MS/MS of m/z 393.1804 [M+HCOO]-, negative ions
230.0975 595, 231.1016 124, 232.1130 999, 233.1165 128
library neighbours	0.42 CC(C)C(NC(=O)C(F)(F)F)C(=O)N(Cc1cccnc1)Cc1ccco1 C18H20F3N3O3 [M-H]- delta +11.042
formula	C22H24N2O2
fragments	232.1130 C17H14N-, 230.0975 C17H12N-
smiles	Cc1nc2ccccc2c(-c2ccccc2)c1CC(=O)NC(C)(C)CO
instrument	Bruker timsTOF Pro 2
collision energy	40 eV
ccs	199.1
